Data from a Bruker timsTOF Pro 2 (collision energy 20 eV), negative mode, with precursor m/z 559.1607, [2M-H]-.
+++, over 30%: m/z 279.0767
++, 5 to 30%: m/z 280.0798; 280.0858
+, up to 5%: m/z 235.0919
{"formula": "C16H12N2O3", "fragments": "279.0767 C16H11N2O3-"}
